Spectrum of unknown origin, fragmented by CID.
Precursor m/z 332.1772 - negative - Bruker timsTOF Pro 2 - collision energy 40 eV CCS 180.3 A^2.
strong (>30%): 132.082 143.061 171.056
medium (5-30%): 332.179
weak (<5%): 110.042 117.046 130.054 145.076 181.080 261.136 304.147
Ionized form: [M-H]-
Neutral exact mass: 333.1841
Molecular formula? C21H23N3O
Does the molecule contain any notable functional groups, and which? amide, benzene ring, imidazole
What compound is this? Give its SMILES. O=C(CCc1nc2ccccc2[nH]1)NCC1(c2ccccc2)CCC1
